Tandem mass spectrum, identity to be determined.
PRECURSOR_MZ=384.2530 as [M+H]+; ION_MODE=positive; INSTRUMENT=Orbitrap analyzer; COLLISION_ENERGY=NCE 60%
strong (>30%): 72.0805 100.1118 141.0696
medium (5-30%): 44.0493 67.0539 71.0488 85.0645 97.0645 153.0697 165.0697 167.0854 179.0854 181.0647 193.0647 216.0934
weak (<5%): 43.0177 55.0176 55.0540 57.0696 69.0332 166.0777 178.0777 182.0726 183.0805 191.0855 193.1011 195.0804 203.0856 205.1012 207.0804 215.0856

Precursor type [M+H]+; M(neutral) = 384.2530 - 1.0073 = 383.2457 Da.
Candidates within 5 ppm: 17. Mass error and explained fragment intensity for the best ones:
C14H31F2N7O3 +0.2 ppm, 71%
C24H33NO3 -0.8 ppm, 94%
C15H35FN5O3P -1.1 ppm, 58%
C17H30FN7O2 +3.2 ppm, 59%
Going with C24H33NO3 here - most fragments fit it, -0.8 ppm off, RDBE 9.
MS2 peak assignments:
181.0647 C13H9O+, loss of C11H25NO2
179.0854 C14H11+, loss of C10H23NO3
165.0697 C13H9+, loss of C11H25NO3
141.0696 C11H9+, loss of C13H25NO3
100.1118 C6H14N+, loss of C18H20O3
72.0805 C4H10N+, loss of C20H24O3
44.0493 C2H6N+, loss of C22H28O3
Suggested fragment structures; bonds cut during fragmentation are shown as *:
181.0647 *C(=O)C(*)Cc1cccc2ccccc12
165.0697 *CC(*)Cc1cccc2ccccc12
141.0696 *Cc1cccc2ccccc12
100.1118 *CCN(CC)CC
Output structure CCN(CC)CCOC(=O)C(Cc1cccc2ccccc12)CC1CCCO1, formula C24H33NO3.
Closely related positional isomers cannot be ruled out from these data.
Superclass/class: Benzenoids / Naphthalenes
